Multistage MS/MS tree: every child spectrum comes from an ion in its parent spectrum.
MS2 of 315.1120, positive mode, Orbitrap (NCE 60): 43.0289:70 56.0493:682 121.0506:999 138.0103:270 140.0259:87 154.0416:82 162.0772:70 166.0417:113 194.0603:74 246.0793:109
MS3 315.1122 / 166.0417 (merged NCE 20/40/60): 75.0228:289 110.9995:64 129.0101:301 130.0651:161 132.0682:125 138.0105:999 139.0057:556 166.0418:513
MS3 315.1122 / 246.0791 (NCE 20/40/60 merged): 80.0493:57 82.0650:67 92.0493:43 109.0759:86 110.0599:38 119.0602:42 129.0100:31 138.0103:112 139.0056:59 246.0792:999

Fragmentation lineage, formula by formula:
C15H16ClN6+, minus C6H7N5 gives C9H9ClN+
{"adduct": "[M+H]+", "formula": "C15H15ClN6", "smiles": "Clc1ccc(N2CCN(c3ccc4nncn4n3)CC2)cc1"}
